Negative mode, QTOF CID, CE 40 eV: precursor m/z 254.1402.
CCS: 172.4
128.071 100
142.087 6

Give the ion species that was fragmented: [M-H]-. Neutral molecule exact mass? 255.1471. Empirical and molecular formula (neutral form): C13H21NO4. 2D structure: O=C(CC1CCCCO1)NC1CCCC1C(=O)O.
